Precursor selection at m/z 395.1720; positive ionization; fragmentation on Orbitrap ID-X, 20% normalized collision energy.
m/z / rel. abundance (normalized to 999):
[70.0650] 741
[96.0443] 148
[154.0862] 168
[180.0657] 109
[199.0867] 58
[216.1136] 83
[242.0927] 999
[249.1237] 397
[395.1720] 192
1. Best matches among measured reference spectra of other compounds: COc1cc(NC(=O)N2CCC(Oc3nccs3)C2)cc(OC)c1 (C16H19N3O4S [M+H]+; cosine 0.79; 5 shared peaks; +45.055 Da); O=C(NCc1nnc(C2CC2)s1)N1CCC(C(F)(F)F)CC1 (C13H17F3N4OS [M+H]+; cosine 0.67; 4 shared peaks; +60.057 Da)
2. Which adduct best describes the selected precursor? [M+H]+
3. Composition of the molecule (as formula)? C21H22N4O4
4. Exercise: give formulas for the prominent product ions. 249.1237 C13H17N2O3+, 242.0927 C13H12N3O2+, 216.1136 C12H14N3O+, 199.0867 C12H11N2O+, 180.0657 C9H10NO3+, 154.0862 C8H12NO2+, 96.0443 C5H6NO+, 70.0650 C4H8N+
5. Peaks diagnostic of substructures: 70.0650 = pyrrolinium (proline/pyrrolidine immonium)
6. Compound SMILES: COc1cccc(NC(=O)N2CCC(Oc3cnc4ccccc4n3)C2)c1OC
